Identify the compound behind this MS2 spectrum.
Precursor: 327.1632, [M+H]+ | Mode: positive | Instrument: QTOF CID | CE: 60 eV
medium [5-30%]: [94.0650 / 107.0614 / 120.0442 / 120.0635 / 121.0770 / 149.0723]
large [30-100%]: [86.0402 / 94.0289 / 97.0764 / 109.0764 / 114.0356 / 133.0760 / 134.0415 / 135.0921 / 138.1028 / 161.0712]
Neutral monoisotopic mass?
326.1554
Fragment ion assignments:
161.0712 C9H9N2O+; 138.1028 C7H12N3+; 135.0921 C8H11N2+; 134.0415 C5H6F2NO+; 133.0760 C8H9N2+; 97.0764 C5H9N2+; 94.0289 C5H4NO+; 86.0402 C4H5FN+
m/z 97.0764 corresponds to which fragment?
C5H9N2+
What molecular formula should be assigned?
C15H20F2N4O2
What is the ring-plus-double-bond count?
7
Groups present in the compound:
amide, lactam, pyrrolidine, pyrazole
Translate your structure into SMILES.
Cc1c(C2C(C(=O)N3CCC(F)(F)C3)CC(=O)N2C)cnn1C
Record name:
(4S,5S)-4-(3,3-difluoropyrrolidine-1-carbonyl)-5-(1,5-dimethyl-1H-pyrazol-4-yl)-1-methylpyrrolidin-2-one
